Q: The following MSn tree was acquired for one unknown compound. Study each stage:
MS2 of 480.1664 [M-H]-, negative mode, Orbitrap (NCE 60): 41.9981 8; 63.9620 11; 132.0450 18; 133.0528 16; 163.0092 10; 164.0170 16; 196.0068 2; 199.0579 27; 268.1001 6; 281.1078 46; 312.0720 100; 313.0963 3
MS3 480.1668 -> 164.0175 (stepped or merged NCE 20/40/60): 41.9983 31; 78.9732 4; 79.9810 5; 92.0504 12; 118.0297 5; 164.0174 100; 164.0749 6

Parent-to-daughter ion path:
C27H30NO3S2- -(C19H24O2S)-> C8H6NOS-
What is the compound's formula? C27H31NO3S2
Predicted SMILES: CCCCCCS(=O)(=O)NC(=O)c1ccc(CSCc2ccc(-c3ccccc3)cc2)cc1
